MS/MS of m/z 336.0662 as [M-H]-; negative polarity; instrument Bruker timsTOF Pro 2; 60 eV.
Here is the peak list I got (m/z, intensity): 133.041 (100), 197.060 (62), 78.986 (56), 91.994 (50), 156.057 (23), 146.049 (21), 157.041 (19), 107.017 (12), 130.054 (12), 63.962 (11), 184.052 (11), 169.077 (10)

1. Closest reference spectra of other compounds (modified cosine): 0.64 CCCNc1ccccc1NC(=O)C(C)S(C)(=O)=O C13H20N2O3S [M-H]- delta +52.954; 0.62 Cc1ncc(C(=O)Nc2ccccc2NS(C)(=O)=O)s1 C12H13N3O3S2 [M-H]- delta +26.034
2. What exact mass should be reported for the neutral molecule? 337.0732
3. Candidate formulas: C14H15N3O5S (+0.7 ppm), C22H11NO3 (-1.2 ppm), C15H11N7OS (-3.3 ppm), C12H20NO6PS (-4.2 ppm), C9H15F4N3O4S (+4.6 ppm); 93 CHNOPSFCl formulas within 10 ppm
4. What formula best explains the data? C14H15N3O5S
5. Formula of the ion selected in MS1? C14H14N3O5S-
6. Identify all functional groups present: carboxylic acid, amide, sulfone, benzene ring, pyrazole
7. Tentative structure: c1(-n2ccc(C(=O)O)n2)cccc(NC(=O)C(C)S(C)(=O)=O)c1
